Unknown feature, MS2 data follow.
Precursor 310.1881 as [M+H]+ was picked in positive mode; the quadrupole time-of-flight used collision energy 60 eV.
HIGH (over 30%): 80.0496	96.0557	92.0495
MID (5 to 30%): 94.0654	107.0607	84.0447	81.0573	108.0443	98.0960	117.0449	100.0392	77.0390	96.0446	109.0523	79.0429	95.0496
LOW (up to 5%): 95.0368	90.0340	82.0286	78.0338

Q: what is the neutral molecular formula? C14H23N5O3
Propose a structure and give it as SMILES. COC1CN(C(=O)N2CC(C)OC(C)C2)CC1c1c[nH]nn1
Exam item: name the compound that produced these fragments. (2R,6S)-4-[(3RS,4RS)-3-methoxy-4-(1H-1,2,3-triazol-4-yl)pyrrolidine-1-carbonyl]-2,6-dimethylmorpholine
